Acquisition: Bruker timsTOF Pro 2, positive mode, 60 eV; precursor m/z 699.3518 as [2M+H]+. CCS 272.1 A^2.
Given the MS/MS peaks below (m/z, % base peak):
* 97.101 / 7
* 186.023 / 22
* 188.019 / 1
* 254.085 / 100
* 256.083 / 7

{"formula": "C19H27NO3S", "name": "4-(cyclopentanesulfonyl)-N-(1-methylcyclohexyl)benzamide", "smiles": "CC1(NC(=O)c2ccc(S(=O)(=O)C3CCCC3)cc2)CCCCC1"}
